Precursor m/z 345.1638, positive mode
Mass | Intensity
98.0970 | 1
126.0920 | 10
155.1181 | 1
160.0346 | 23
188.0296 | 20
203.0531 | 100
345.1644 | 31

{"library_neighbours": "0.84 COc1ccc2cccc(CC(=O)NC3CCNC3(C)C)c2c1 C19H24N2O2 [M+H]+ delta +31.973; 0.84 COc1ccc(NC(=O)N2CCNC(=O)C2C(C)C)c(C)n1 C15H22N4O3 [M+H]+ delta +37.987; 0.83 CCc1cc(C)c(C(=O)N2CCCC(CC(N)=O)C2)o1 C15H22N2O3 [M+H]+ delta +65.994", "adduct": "[M+H]+", "formula": "C19H24N2O2S", "smiles": "COc1ccc(-c2ccc(CNC(=O)C3CCN(C)CC3)s2)cc1", "name": "N-{[5-(4-methoxyphenyl)thiophen-2-yl]methyl}-1-methylpiperidine-4-carboxamide", "instrument": "Bruker timsTOF Pro 2", "collision_energy": "20/40/60 eV combined", "ccs": "191.3"}
